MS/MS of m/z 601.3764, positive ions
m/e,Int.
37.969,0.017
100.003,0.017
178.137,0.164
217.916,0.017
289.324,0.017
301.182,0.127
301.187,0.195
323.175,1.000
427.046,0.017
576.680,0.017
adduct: [2M+H]+
formula: C18H24N2O2
precursor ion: C36H49N4O4+
instrument: Bruker timsTOF Pro 2
collision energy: 40 eV
ccs: 240.2
